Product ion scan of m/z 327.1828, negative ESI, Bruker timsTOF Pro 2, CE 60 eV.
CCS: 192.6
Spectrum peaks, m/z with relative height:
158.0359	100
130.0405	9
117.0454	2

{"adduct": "[M-H]-", "candidate_formulas": "C18H24N4O2 (+0.5 ppm), C18H32OS2 (+1.9 ppm), C15H28ClF3N2 (+2.3 ppm), C16H29N2O3P (-4.6 ppm), C14H20N10 (+8.6 ppm); 30 CHNOPSFCl formulas within 10 ppm", "formula": "C18H24N4O2", "precursor_ion": "C18H23N4O2-", "fragments": "158.0359 C8H4N3O-, 130.0405 C7H4N3-", "smiles": "CC(=O)Nc1ccc(-c2noc(C(C)N3C(C)CCC3C)n2)cc1"}
